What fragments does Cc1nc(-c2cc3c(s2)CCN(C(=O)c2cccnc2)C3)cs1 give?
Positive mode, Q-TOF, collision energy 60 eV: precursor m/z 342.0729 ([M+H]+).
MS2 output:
135.0560 100
108.0451 98
78.0343 96
134.0193 67
80.0501 64
79.0417 51
107.0609 41
106.0290 36
166.9987 33
208.0253 23
117.0453 22
235.0360 19
202.0557 14
150.0376 14
123.0266 14
141.9783 13
